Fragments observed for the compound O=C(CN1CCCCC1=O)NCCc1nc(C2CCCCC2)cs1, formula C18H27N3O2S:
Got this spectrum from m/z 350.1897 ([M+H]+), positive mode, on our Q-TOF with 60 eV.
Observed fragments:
84.0819 <1000>
194.1006 <678>
112.0769 <607>
182.1008 <54>
124.0219 <47>
112.0227 <38>
140.0720 <21>
CCS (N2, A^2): 182.3
